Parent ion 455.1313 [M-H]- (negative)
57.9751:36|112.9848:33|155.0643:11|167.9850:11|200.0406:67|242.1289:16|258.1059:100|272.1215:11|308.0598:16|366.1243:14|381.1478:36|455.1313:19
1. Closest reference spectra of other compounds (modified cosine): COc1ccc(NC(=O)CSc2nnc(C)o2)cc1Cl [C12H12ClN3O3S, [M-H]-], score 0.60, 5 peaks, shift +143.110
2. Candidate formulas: C23H25ClN4O2S (-0.2 ppm), C15H28F3O10P (+3.0 ppm), C14H30FO13P (-4.9 ppm); 159 CHNOPSFCl formulas within 5 ppm
3. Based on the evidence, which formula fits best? C23H25ClN4O2S
4. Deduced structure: COc1ccc(NC(=O)CSC2=NC3(CCN(C)CC3)N=C2c2ccccc2)cc1Cl
5. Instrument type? Orbitrap ID-X
6. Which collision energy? stepped or merged NCE 20/30/60
